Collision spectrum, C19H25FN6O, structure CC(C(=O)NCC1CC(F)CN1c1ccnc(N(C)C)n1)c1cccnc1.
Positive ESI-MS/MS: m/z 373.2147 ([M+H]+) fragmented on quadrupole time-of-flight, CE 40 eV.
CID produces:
223.136 <100> [C11H16FN4+] | 373.215 <83> [C19H26FN6O+] | 203.130 <69> | 106.065 <47> [C7H8N+] | 240.162 <29> [C11H19FN5+] | 134.061 <16> [C8H8NO+] | 266.140 <11> [C15H16N5+] | 353.209 <9> [C19H25N6O+] | 139.098 <9> [C6H11N4+] | 210.128 <9> | 151.095 <7> | 164.107 <6> | 122.072 <6> [C6H8N3+] | 190.122 <6> | 82.065 <5> [C5H8N+] | 209.120 <4> [C10H14FN4+] | 189.113 <4> [C10H13N4+] | 177.115 <4> | 220.155 <3> [C11H18N5+] | 123.080 <3>
